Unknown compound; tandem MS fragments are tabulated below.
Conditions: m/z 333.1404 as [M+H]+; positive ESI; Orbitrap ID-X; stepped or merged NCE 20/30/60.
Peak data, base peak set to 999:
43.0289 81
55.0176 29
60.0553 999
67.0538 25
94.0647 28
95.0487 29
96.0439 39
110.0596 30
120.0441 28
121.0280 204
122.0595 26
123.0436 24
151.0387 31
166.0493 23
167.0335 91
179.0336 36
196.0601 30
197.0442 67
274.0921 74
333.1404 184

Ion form [M+H]+; neutral M computed as 333.1404 - 1.0073 = 332.1331.
Of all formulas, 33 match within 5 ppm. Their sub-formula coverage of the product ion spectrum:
C12H20N4O7 -0.2 ppm, 98%
C13H24N4O2S2 -2.8 ppm, 87%
C13H21FN4O3S +3.9 ppm, 88%
C13H16N8O3 -4.3 ppm, 92%
C12H20N4O7 (-0.2 ppm, RDBE 5) gives the best fit to the product ions.
Taking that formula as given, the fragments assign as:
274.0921 C11H16NO7+, loss of CH5N3
197.0442 C9H9O5+, loss of C3H12N4O2
179.0336 C9H7O4+, loss of C3H14N4O3
167.0335 C8H7O4+, loss of C4H14N4O3
96.0439 C5H6NO+, loss of C7H15N3O6
60.0553 CH6N3+, loss of C11H15NO7
43.0289 CH3N2+, loss of C11H18N2O7
Substructures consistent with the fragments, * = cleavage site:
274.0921 *C1C=C(C(=O)O)OC(C(O)C(O)CO)C1NC(C)=O
60.0553 *N=C(N)N
Structure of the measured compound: Zanamivir, C12H20N4O7, CC(=O)NC1C(N=C(N)N)C=C(C(=O)O)OC1C(O)C(O)CO.
